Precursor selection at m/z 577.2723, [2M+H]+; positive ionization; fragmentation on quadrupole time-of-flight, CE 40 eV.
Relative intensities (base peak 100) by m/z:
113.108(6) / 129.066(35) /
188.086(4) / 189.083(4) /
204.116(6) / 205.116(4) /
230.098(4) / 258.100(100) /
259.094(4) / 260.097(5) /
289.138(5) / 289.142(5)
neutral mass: 288.1335
precursor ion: C26H33N12O4+
fragments: 289.142 C13H17N6O2+, 259.094 C11H11N6O2+, 258.100 C12H12N5O2+, 129.066 C5H9N2O2+
formula: C13H16N6O2
smiles: CNC(=O)NC(=O)CCn1nnc(-c2ccccc2C)n1
